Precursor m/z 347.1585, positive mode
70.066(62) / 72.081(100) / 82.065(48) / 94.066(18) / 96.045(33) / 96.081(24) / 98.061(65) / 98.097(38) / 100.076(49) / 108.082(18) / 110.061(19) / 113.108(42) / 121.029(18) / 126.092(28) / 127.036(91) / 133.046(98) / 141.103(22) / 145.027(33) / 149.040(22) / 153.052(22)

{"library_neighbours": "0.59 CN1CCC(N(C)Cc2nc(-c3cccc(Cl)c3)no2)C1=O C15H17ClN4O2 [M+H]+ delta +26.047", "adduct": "[M+H]+", "candidate_formulas": "C11H19FN8O4 (-0.3 ppm), C16H21F3N2O3 (+2.3 ppm), C18H22N2O5 (-4.8 ppm), C18H28ClFOS (-6.1 ppm), C15H29ClF2O2S (-9.4 ppm); 66 CHNOPSFCl formulas within 10 ppm", "formula": "C16H21F3N2O3", "fragments": "98.061 C5H8NO+; 72.081 C4H10N+; 70.066 C4H8N+", "groups": "lactam, alcohol, tertiary amine, benzene ring, trifluoromethyl", "smiles": "CN1CCC(N(C)CC(O)COc2ccccc2C(F)(F)F)C1=O", "instrument": "Bruker timsTOF Pro 2", "collision_energy": "60 eV", "ccs": "170.2"}
